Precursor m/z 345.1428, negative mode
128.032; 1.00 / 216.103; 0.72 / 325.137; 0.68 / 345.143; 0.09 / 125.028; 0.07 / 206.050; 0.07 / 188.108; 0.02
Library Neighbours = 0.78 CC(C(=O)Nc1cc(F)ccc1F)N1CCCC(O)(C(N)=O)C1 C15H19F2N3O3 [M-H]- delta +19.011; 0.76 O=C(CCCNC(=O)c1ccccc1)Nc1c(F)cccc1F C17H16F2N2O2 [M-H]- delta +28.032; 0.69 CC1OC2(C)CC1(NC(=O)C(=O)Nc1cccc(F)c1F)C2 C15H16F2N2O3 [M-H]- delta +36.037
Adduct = [M-H]-
Candidate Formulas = C13H26Cl2F2N4 (-0.5 ppm), C19H20F2N2O2 (+2.3 ppm), C17H25F2O3P (-2.5 ppm), C16H24ClF5 (+4.1 ppm), C12H25F2N2O5P (+9.1 ppm); 66 CHNOPSFCl formulas within 10 ppm
Formula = C19H20F2N2O2
Precursor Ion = C19H19F2N2O2-
Groups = amide; benzene ring; aryl fluoride
Smiles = CCC(NC(=O)CCC(=O)Nc1c(F)cccc1F)c1ccccc1
Instrument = Bruker timsTOF Pro 2
Collision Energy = 20 eV
Ccs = 181.6
